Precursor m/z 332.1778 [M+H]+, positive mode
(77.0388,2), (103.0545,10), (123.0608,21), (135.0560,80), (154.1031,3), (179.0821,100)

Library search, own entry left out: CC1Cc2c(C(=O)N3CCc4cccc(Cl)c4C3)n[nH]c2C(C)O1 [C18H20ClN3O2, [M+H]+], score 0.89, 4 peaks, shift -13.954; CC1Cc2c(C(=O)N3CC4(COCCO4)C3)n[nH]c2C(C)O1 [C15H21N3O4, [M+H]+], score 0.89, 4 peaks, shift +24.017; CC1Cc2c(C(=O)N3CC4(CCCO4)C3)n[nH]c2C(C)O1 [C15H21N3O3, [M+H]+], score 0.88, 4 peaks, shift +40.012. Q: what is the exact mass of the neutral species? 331.1696. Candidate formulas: C18H22FN3O2 (+2.8 ppm), C18H25N3OS (-4.0 ppm), C12H24F3N3O4 (-4.1 ppm), C13H28F2NO4P (-5.7 ppm), C9H26ClN7O4 (-8.9 ppm); 37 CHNOPSFCl formulas within 10 ppm. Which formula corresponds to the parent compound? C18H22FN3O2. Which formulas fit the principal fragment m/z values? 179.0821 C9H11N2O2+, 154.1031 C9H13FN+, 123.0608 C8H8F+, 103.0545 C8H7+. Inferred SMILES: CC1Cc2c(C(=O)N(C)CCc3ccc(F)cc3)n[nH]c2C(C)O1. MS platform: Bruker timsTOF Pro 2. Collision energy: 40 eV. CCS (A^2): 173.9.
